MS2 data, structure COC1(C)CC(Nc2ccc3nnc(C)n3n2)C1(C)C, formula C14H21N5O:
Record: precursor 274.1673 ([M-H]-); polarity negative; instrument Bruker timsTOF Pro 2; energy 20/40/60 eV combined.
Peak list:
132.0434/7
133.0521/34 C6H5N4-
148.0623/27 C6H6N5-
159.0556/66
174.0785/67 C8H8N5-
215.1310/7 C12H15N4-
242.1406/100 C13H16N5-
274.1679/94 C14H20N5O-
